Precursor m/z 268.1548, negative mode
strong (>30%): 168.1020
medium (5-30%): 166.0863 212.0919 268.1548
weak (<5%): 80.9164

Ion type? [M-H]-. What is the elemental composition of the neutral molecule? C14H23NO4. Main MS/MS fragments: 212.0919 C10H14NO4-; 168.1020 C9H14NO2-; 166.0863 C9H12NO2-. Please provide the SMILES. C1CC2(CCN1C(=O)OC(C)(C)C)CC(C(=O)O)C2. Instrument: Orbitrap ID-X. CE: NCE 45%.
